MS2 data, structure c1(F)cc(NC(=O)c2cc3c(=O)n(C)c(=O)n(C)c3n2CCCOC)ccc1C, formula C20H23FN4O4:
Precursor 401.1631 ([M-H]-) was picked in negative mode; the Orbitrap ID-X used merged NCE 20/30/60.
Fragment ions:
Abundant [30-100%] at m/z 178.0613 [C8H8N3O2-]	329.1045	401.1621 [C20H22FN4O4-].
Less abundant [5-30%] at m/z 163.0378.
Low abundance [0-5%] at m/z 164.0871	369.1358 [C19H18FN4O3-].
